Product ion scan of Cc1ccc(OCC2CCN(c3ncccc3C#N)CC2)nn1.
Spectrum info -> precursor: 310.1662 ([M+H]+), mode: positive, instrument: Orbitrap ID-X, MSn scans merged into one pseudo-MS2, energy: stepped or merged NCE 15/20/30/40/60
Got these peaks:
41.039 10
51.023 3
69.070 17
78.034 4
105.045 5
130.040 5
132.055 12
146.071 4
155.060 2
168.068 4
170.071 4
181.076 2
183.092 12
184.087 3
200.118 100
